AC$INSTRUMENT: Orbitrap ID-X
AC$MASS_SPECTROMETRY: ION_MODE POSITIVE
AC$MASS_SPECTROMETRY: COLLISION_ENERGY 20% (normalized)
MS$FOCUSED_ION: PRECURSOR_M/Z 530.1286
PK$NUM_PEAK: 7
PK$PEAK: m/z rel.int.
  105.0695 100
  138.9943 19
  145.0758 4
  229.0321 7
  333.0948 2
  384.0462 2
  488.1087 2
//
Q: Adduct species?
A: [M+H]+
Q: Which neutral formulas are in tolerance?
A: C20H32ClNO9S2 (+1.2 ppm), C20H23ClF2N7O4P (+1.4 ppm), C29H24ClN3O3S (-2.6 ppm); 268 CHNOPSFCl formulas within 5 ppm
Q: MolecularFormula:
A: C29H24ClN3O3S
Q: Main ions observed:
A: 229.0321 C13H9O2S+; 138.9943 C7H4ClO+; 105.0695 C8H9+
Q: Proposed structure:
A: C(#N)NS(=O)(=O)c1ccccc1-c1ccc(CN(Cc2ccc(C)cc2)C(=O)c2ccccc2Cl)cc1
